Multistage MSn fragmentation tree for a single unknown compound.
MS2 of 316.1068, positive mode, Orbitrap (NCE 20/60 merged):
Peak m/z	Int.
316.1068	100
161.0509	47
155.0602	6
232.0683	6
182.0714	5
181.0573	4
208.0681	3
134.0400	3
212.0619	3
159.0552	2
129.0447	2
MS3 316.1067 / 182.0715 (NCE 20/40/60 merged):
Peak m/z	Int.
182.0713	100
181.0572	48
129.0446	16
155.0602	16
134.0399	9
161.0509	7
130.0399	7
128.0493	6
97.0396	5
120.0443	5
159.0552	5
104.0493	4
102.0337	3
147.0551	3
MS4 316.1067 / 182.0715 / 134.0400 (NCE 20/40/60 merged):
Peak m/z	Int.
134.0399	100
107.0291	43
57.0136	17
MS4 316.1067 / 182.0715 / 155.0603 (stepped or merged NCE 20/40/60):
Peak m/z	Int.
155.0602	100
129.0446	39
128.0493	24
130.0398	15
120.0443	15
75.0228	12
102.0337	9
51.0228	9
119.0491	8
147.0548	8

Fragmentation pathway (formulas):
C14H14F4N3O+, minus C3H6F4O gives C11H8N3+, minus CHN gives C10H7N2+
ADDUCT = [M+H]+
FORMULA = C14H13F4N3O
SMILES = FC(F)c1nc(N2CCOC(C(F)F)C2)c2ccccc2n1
